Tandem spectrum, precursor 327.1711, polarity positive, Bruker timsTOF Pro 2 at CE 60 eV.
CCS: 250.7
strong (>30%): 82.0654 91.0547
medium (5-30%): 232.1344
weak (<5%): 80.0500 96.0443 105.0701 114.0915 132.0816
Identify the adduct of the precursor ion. [M+H]+. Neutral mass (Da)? 326.1630. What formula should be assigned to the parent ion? C19H23N2O3+. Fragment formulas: 232.1344 C14H18NO2+, 114.0915 C6H12NO+, 91.0547 C7H7+, 82.0654 C5H8N+, 80.0500 C5H6N+. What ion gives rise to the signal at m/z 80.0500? C5H6N+. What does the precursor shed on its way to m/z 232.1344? C5H5NO. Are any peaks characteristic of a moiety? 91.0547 = benzyl/tropylium. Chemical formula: C19H22N2O3. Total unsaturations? 10. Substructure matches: amide, methoxy, benzene ring, pyridine, pyrrolidine. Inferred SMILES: c1ccccc1CC(=O)N1CC(OC)CC1COc1cccnc1. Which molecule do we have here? 1-[(2S,4R)-4-methoxy-2-[(pyridin-3-yloxy)methyl]pyrrolidin-1-yl]-2-phenylethan-1-one.
